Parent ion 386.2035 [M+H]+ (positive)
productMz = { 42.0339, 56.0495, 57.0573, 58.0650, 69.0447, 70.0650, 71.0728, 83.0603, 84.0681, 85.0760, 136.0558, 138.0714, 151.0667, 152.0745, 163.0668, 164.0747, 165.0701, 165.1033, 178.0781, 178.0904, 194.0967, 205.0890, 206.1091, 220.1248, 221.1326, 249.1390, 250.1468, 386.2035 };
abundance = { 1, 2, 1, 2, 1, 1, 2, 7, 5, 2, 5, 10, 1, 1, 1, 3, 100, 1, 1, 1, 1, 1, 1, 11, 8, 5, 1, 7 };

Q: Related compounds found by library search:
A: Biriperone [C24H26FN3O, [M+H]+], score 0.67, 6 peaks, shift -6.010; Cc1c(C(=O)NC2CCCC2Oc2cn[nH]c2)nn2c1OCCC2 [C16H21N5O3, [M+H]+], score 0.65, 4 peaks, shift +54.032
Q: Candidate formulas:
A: C16H27N5O6 (+0.2 ppm), C25H24FN3 (+2.1 ppm), C15H31NO10 (+3.7 ppm); 30 CHNOPSFCl formulas within 5 ppm
Q: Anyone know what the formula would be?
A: C25H24FN3
Q: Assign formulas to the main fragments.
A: 220.1248 C12H15FN3+; 165.0701 C13H9+; 138.0714 C8H9FN+
Q: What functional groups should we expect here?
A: tertiary amine, benzene ring, piperazine, aryl fluoride
Q: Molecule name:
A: 4-(9H-fluoren-9-yl)-N-[(1E)-1-(4-fluorophenyl)ethylidene]piperazin-1-amine
Q: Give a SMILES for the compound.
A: CC(=NN1CCN(C2c3ccccc3-c3ccccc32)CC1)c1ccc(F)cc1
Q: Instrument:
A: Orbitrap ID-X
Q: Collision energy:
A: NCE 20/30/60 merged
